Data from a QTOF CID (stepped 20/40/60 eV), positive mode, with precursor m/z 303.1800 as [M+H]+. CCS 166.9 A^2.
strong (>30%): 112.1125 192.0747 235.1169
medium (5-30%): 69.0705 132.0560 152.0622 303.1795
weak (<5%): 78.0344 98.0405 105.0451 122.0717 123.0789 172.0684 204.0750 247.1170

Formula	C14H21F3N4
Smiles	CC(C)=CCN(C)Cc1nnc2n1CCCC2C(F)(F)F
